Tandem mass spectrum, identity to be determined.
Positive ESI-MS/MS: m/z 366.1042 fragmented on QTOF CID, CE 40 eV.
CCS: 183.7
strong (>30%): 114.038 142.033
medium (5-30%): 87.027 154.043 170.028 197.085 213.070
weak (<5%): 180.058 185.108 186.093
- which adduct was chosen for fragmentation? [M+H]+
- Which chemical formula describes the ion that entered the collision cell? C17H21ClN3O2S+
- Label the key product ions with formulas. 197.085 C10H14ClN2+, 180.058 C10H11ClN+, 170.028 C7H8NO2S+, 154.043 C8H9ClN+, 142.033 C6H8NOS+, 114.038 C5H8NS+
- To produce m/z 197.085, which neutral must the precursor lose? C7H7NO2S
- Formula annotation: C17H20ClN3O2S
- Functional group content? amide, secondary amine, benzene ring, piperazine, thiazole, aryl chloride
- Proposed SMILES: Cc1sc(=O)n(CC(=O)N2CCNCC2c2ccccc2Cl)c1C
